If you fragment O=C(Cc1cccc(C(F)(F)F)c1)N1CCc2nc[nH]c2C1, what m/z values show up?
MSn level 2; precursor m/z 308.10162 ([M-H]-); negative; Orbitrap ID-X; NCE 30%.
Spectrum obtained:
308.10126 122 C15H13F3N3O-
202.04750 152
185.02121 112
159.04172 140 C8H6F3-
148.05098 314 C7H6N3O-
122.07175 316 C6H8N3-
93.04520 402 C5H5N2-
41.99803 999 CNO-
